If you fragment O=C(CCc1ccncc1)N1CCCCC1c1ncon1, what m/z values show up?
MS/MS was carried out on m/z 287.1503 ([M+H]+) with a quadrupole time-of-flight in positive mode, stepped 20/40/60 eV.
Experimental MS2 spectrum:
Abundant [30-100%]: m/z 287.1510 [C15H19N4O2+] 106.0656 [C7H8N+] 84.0814 [C5H10N+]
Less abundant [5-30%]: m/z 217.1346 [C13H17N2O+] 154.0984 [C7H12N3O+] 134.0608 [C8H8NO+]
Low abundance [0-5%]: m/z 78.0349 [C5H4N+] 77.0394 [C6H5+]
